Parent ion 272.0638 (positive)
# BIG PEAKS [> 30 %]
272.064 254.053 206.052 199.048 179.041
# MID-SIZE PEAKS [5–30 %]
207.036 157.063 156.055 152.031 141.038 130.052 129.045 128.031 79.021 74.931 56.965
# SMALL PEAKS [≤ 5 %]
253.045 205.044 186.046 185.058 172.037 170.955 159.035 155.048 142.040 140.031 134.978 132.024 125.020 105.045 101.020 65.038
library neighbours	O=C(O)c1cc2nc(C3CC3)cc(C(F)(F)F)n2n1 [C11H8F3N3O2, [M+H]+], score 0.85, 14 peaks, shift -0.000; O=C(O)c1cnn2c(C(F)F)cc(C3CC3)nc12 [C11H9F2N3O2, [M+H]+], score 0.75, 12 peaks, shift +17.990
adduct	[M+H]+
neutral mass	271.0569
candidate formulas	C9H5N9O2 (-0.4 ppm), C11H8F3N3O2 (-1.2 ppm), C6H9ClF3N7 (+1.9 ppm), C7H18N3O2PS2 (-4.7 ppm); 16 CHNOPSFCl formulas within 5 ppm
formula	C11H8F3N3O2
smiles	O=C(O)c1cnn2c(C(F)(F)F)cc(C3CC3)nc12
instrument	Orbitrap ID-X, MSn scans merged into one pseudo-MS2
collision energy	stepped or merged NCE 20/40/45/60
